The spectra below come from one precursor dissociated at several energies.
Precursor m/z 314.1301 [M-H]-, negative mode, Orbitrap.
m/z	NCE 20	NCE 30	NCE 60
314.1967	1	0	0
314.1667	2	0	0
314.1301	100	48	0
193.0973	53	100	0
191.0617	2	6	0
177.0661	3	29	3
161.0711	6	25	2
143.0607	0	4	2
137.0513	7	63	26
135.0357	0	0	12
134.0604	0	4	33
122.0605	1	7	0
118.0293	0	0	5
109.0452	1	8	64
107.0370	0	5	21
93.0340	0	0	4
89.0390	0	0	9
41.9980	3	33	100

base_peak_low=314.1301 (C17H17FN3O2-); base_peak_high=41.9980 (CNO-)
Peak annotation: 193.0973 C10H13N2O2-, 177.0661 C9H9N2O2-, 161.0711 C9H9N2O-, 137.0513 C7H6FN2-, 135.0357 C7H4FN2-, 134.0604 C8H8NO-, 107.0370 C6H5NO-, 41.9980 CNO-
Formula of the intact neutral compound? C17H18FN3O2
Compound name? N'-(4-fluorobenzylidene)-2-(2-methoxyanilino)propanohydrazide
Connectivity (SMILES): c1cc(C=NNC(=O)C(C)Nc2ccccc2OC)ccc1F
